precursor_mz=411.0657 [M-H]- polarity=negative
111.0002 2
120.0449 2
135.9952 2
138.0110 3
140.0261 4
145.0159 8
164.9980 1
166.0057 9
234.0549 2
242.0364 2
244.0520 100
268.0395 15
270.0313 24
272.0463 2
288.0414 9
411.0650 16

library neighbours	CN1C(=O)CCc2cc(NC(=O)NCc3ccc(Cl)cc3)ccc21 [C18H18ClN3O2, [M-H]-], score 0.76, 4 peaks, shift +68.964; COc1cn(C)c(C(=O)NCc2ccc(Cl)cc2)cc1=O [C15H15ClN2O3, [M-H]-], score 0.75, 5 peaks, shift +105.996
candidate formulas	C22H18Cl2N2O2 (-3.8 ppm), C20H19ClF2O3S (+4.4 ppm), C13H18F5O7P (+4.7 ppm); 137 CHNOPSFCl formulas within 5 ppm
formula	C22H18Cl2N2O2
fragments	270.0313 C15H9ClNO2-, 244.0520 C14H11ClNO-, 166.0057 C8H5ClNO-
groups	amide, benzene ring, aryl chloride
smiles	O=C(NCc1ccc(Cl)cc1)c1ccccc1C(=O)NCc1ccc(Cl)cc1
instrument	Orbitrap ID-X, MSn scans merged into one pseudo-MS2
collision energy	NCE 20/30/40/60 merged
